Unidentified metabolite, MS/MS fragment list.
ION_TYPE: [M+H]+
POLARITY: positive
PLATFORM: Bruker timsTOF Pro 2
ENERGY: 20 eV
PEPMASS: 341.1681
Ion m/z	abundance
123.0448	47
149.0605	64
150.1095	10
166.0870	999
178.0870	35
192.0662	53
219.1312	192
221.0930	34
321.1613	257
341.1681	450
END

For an [M+H]+ ion, the uncharged species has mass 341.1681 - 1.0073 = 340.1608 Da.
Formula: C17H22F2N2O3, +2.9 ppm, RDBE 7 (one of 45 candidates at 10 ppm).
Main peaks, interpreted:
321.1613 C17H22FN2O3+, loss of hydrogen fluoride (FH)
221.0930 C11H13N2O3+, loss of C6H10F2
219.1312 C10H17F2N2O+, loss of C7H6O2
192.0662 C10H10NO3+, loss of C7H13F2N
So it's O=C(NCC1CCCCC1(F)F)N1CCOc2cc(O)ccc2C1, which fits C17H22F2N2O3.
